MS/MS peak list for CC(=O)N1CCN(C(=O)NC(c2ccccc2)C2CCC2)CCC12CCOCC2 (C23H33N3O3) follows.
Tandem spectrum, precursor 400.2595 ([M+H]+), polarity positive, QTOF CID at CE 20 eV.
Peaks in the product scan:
86.060|11 C4H8NO+
91.054|17 C7H7+
115.087|32 C5H11N2O+
129.066|44 C5H9N2O2+
145.102|65 C11H13+
146.093|37
171.150|13 C9H19N2O+
213.160|100 C11H21N2O2+
214.159|21
256.166|90 C12H22N3O3+
400.260|24 C23H34N3O3+
CCS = 192.9
